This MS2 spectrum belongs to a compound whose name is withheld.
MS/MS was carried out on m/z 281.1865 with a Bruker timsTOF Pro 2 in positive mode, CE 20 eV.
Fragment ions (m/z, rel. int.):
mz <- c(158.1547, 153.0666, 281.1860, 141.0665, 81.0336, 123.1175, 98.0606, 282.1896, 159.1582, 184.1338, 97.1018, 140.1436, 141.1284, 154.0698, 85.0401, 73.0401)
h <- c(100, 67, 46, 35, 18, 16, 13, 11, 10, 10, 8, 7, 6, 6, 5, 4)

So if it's [M+H]+, the molecule itself is 281.1865 - 1.0073 = 280.1792 Da.
Within 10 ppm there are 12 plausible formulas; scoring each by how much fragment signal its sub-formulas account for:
C8H24N8OS -0.6 ppm, 34%
C15H24N2O3 +1.9 ppm, 92%
C12H25FN2O4 -2.2 ppm, 40%
C10H25ClN6O +4.9 ppm, 61%
C9H25N6O2P +5.6 ppm, 54%
Top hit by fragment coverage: C15H24N2O3 [+1.9 ppm, RDBE 5]
Reading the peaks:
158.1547 C9H20NO+, loss of C6H5NO2
153.0666 C7H9N2O2+, loss of C8H16O
141.0665 C6H9N2O2+, loss of C9H16O
123.1175 C9H15+, loss of C6H10N2O3
81.0336 C5H5O+, loss of C10H20N2O2
The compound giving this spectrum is 3-{[(2S,3R)-2-tert-butyloxolan-3-yl]methyl}-1-[(furan-3-yl)methyl]urea, C15H24N2O3, SMILES CC(C)(C)C1OCCC1CNC(=O)NCc1ccoc1.
Note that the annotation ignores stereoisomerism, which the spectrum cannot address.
